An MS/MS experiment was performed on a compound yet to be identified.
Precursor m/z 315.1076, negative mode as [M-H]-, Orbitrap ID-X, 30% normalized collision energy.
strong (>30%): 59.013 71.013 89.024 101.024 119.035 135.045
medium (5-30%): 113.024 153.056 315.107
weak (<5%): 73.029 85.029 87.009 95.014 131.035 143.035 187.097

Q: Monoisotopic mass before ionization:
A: 316.1158
Q: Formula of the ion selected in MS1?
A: C14H19O8-
Q: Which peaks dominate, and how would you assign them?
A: 135.045 C8H7O2-, 101.024 C4H5O3-, 89.024 C3H5O3-, 71.013 C3H3O2-, 59.013 C2H3O2-
Q: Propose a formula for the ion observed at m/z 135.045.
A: C8H7O2-
Q: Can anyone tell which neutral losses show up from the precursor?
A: C6H12O6 (a hexose) to 135.045
Q: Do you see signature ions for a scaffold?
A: 113.024 = hexuronic-acid or hexose ring fragment; 59.013 = acetate or sugar cross-ring ion
Q: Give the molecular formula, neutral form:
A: C14H20O8
Q: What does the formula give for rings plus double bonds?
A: 5
Q: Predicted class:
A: Organooxygen compounds / Carbohydrates and carbohydrate conjugates
Q: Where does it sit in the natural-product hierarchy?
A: Shikimates and Phenylpropanoids / Phenylethanoids (C6-C2) / Phenylethanoids
Q: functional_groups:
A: phenol; alcohol; glycoside; benzene ring
Q: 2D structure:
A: OCC1OC(OCCc2ccc(O)c(O)c2)C(O)C(O)C1O
Q: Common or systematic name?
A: dopaol beta-D-glucoside
Q: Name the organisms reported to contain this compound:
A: Sargentodoxa cuneata, Marchantia polymorpha, Aconitum napellus, among others
